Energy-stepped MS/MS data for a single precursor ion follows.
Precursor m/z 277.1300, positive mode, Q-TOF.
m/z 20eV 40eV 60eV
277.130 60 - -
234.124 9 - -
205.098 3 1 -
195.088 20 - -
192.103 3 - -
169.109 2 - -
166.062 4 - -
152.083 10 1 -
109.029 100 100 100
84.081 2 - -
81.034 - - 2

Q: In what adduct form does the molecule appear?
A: [M+H]+
Q: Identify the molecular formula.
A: C13H16N4O3
Q: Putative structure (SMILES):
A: Cc1occc1C(=O)N1CCCC(c2nnc(N)o2)C1
Q: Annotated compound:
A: 5-[1-(2-methylfuran-3-carbonyl)piperidin-3-yl]-1,3,4-oxadiazol-2-amine
